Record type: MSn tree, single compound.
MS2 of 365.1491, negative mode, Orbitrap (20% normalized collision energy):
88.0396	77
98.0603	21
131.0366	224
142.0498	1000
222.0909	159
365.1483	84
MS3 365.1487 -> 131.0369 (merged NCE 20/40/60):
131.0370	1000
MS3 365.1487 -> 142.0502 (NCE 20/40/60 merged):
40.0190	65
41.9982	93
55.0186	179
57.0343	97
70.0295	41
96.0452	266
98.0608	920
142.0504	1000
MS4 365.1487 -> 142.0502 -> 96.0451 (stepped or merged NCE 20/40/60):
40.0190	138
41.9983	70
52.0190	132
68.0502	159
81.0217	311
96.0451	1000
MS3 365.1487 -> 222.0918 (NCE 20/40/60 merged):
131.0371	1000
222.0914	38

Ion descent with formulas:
C21H21N2O4- -(C13H16NO3)-> C8H5NO-
C21H21N2O4- -(C15H13NO)-> C6H8NO3- -(CH2O2)-> C5H6NO-
C21H21N2O4- -(C6H9NO3)-> C15H12NO-
1. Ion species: [M-H]-
2. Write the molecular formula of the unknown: C21H22N2O4
3. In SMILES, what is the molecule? CC(NC(=O)CCn1ccc2ccc(OCc3ccccc3)cc21)C(=O)O
